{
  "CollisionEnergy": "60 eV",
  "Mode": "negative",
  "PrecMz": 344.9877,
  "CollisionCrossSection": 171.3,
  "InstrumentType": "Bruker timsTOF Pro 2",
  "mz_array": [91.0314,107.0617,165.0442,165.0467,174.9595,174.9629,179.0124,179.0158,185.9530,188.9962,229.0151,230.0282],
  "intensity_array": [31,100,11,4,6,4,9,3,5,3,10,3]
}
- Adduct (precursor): [M-H]-
- what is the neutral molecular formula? C13H12Cl2N2O3S
- Major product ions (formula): 174.9629 C6H4ClO2S-, 107.0617 C6H7N2-
- Functional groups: methoxy, sulfonamide, benzene ring, pyridine, aryl chloride
- 2D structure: COc1cc(Cl)c(S(=O)(=O)Nc2cccc(C)n2)cc1Cl
- Proper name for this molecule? 2,5-dichloro-4-methoxy-N-(6-methylpyridin-2-yl)benzene-1-sulfonamide
